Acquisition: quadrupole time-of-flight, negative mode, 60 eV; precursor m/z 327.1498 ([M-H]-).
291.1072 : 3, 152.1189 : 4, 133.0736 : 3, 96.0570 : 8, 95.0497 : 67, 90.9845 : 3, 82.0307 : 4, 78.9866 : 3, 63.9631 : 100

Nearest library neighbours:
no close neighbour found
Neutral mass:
328.1569
Suggest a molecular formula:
C14H24N4O3S
Annotated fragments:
152.1189 C8H14N3-, 96.0570 C4H6N3-, 95.0497 C6H7O-, 90.9845 C2H3O2S-, 82.0307 C4H4NO-, 78.9866 CH3O2S-, 63.9631 O2S-
Proposed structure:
CCC(C)n1nc(NC(=O)N2CCCS(=O)(=O)CC2)cc1C
